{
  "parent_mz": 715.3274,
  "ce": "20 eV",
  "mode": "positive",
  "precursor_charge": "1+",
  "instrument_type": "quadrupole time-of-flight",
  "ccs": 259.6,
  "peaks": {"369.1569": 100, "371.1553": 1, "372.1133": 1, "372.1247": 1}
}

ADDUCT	[2M+Na]+
NEUTRAL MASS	346.1681
FORMULA	C22H22N2O2
FRAGMENTS	369.1569 C22H22N2NaO2+
